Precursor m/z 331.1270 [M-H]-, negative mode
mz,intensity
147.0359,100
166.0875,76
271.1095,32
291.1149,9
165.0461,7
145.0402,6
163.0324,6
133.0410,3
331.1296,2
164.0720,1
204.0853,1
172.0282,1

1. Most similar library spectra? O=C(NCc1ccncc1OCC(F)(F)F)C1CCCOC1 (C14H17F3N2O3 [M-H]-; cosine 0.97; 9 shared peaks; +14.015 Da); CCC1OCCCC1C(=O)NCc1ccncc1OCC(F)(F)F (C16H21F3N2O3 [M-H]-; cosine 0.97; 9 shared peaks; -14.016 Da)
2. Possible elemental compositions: C21H20N2S (-1.3 ppm), C15H19F3N2O3 (-1.5 ppm), C17H23ClF2O2 (-3.6 ppm), C13H19ClF2N6 (+4.5 ppm); 61 CHNOPSFCl formulas within 10 ppm
3. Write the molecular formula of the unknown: C15H19F3N2O3
4. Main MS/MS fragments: 291.1149 C15H16FN2O3-; 271.1095 C15H15N2O3-; 145.0402 C8H5N2O-; 133.0410 C7H5N2O-
5. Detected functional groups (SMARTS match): amide; pyridine; trifluoromethyl
6. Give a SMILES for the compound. CC1OCCCC1C(=O)NCc1ccncc1OCC(F)(F)F
7. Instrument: Bruker timsTOF Pro 2
8. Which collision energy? 20 eV
9. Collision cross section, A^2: 170.3
